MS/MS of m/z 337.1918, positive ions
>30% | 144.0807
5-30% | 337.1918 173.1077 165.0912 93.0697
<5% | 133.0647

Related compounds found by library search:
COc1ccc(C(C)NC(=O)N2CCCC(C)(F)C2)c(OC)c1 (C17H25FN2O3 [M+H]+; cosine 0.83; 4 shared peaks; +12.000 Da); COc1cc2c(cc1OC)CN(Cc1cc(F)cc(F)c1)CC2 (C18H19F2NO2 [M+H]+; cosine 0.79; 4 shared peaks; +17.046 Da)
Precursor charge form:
[M+H]+
What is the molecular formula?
C21H24N2O2
What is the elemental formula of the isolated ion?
C21H25N2O2+
Assigned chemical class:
Ibogan-type alkaloids
Key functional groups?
ester, methoxy, tertiary amine, benzene ring, indole, piperidine
Structure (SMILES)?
CCC1=CC2CN3CCc4c([nH]c5ccccc45)C(C(=O)OC)(C2)C13
Molecule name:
Catharanthine
Genus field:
Catharanthus
MS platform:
Orbitrap ID-X
Energy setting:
NCE 30%
